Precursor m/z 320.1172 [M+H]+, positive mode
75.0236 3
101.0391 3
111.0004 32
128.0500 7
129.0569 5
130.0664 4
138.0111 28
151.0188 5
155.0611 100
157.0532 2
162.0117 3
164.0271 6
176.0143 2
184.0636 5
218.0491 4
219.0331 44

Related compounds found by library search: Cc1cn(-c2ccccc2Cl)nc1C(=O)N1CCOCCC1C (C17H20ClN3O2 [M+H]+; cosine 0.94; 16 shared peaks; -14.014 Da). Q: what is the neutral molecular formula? C16H18ClN3O2. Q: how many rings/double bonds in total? 9. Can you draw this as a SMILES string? Cc1cn(-c2ccccc2Cl)nc1C(=O)NC1(C)CCOC1. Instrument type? Bruker timsTOF Pro 2. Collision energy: 60 eV. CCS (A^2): 175.9.
